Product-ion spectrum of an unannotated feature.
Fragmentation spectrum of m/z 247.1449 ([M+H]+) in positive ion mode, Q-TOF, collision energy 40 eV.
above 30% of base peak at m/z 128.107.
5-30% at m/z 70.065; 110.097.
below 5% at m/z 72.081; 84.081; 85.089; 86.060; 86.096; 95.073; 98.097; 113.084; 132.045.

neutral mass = 246.1368
precursor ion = C14H19N2O2+
fragments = 128.107 C7H14NO+; 110.097 C7H12N+; 98.097 C6H12N+; 86.060 C4H8NO+; 70.065 C4H8N+
formula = C14H18N2O2
groups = tertiary amine; benzene ring; morpholine
smiles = CC1CN(Cc2nc3ccccc3o2)C(C)CO1
